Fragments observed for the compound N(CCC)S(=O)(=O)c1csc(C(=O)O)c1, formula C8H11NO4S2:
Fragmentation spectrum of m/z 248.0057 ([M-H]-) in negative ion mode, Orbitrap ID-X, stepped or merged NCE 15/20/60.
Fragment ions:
{"x": [56.980,63.962,64.970,82.996,120.012,204.015,248.005], "height": [0.028,0.167,0.389,0.076,0.103,1.000,0.046], "assignment": ["","O2S-","HO2S-","C4H3S-","C3H6NO2S-","C7H10NO2S2-","C8H10NO4S2-"]}
